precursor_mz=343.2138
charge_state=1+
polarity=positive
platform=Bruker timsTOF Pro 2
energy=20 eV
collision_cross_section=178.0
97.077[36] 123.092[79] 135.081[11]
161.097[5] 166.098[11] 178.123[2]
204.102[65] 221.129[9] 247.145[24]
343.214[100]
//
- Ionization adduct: [M+H]+
- What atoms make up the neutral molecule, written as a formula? C19H26N4O2
- Putative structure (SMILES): c1(C(C)NC(=O)N2CCCc3cc(OC)ccc3C2)cnn(C)c1C
